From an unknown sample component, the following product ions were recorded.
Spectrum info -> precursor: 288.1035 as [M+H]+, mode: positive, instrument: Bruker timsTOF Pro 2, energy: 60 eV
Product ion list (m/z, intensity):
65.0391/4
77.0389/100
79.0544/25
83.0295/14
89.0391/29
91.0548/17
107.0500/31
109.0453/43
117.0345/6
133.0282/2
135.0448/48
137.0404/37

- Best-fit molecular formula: C16H14FNO3
- Library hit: 3-{[(2-fluoro-5-methylphenyl)formamido]methyl}benzoic acid
- Predicted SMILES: Cc1ccc(F)c(C(=O)NCc2cccc(C(=O)O)c2)c1
